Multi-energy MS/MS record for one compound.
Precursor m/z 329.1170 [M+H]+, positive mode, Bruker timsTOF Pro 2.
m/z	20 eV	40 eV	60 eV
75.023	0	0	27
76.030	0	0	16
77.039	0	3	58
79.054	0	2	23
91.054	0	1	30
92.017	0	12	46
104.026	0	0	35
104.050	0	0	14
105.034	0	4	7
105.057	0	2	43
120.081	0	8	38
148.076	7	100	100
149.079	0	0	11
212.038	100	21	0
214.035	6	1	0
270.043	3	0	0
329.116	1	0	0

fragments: 212.038 C9H10NO3S+; 104.026 C7H4O+; 92.017 C2H6NOS+; 91.054 C7H7+; 79.054 C6H7+; 77.039 C6H5+; 76.030 C6H4+; 75.023 C6H3+
formula: C14H20N2O5S
smiles: CC(C)NC(=O)COC(=O)c1ccc(S(=O)(=O)N(C)C)cc1
